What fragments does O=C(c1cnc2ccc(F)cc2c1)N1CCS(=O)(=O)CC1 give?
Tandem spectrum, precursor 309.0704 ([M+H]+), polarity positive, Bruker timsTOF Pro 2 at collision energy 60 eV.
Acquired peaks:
{101.039 (34), 121.045 (7), 126.034 (16) "C9H4N+", 128.050 (15), 133.046 (9), 146.041 (81) "C9H5FN+", 147.048 (30), 148.056 (100) "C9H7FN+", 154.040 (5), 160.056 (7), 161.064 (11), 176.051 (25) "C10H7FNO+"}
CCS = 168.0
